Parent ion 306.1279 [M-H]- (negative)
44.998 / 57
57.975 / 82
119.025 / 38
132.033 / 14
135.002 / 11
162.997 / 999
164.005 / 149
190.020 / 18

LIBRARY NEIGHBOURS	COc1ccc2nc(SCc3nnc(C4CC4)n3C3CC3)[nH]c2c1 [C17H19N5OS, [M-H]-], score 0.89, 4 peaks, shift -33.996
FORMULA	C15H21N3O2S
PRECURSOR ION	C15H20N3O2S-
FRAGMENTS	164.005 C7H4N2OS-; 162.997 C7H3N2OS-
CLASS	Benzimidazoles
GROUPS	tertiary amine; thioether; benzene ring; morpholine; imidazole
NAME	Fabomotizole
SMILES	CCOc1ccc2nc(SCCN3CCOCC3)[nH]c2c1
INSTRUMENT	Orbitrap ID-X
COLLISION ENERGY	60% (normalized)
